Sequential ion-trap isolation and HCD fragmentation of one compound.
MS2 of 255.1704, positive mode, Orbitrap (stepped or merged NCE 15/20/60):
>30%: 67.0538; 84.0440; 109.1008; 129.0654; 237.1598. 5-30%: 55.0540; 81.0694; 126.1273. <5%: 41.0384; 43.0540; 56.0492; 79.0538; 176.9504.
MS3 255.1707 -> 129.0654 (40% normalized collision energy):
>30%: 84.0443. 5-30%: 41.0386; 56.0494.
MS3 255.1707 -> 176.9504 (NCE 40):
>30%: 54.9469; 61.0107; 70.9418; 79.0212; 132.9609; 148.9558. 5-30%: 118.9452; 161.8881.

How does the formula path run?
C13H23N2O3+ -(C8H14O)-> C5H9N2O2+
{"adduct": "[M+H]+", "formula": "C13H22N2O3", "smiles": "CC1CCCC(O)(CNC(=O)C2CCC(=O)N2)C1"}
